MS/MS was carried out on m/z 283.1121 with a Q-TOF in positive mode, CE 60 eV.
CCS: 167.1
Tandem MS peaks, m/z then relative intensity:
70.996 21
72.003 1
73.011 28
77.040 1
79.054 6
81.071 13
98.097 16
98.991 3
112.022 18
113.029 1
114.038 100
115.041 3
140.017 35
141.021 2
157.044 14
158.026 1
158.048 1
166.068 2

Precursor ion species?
[M+H]+
exact_mass_neutral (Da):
282.1038
Deduce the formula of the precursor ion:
C13H19N2O3S+
Q: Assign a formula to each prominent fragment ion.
157.044 C6H9N2OS+; 140.017 C6H6NOS+; 114.038 C5H8NS+; 112.022 C5H6NS+; 98.097 C6H12N+; 81.071 C6H9+; 79.054 C6H7+
Annotation, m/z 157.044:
C6H9N2OS+
Which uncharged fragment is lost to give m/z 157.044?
C7H10O2
Molecular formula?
C13H18N2O3S
Rings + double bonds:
6
List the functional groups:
carboxylic acid, amide, thiazole
Tentative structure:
Cc1nc(C)c(C(=O)NC2(C(=O)O)CCCCC2)s1
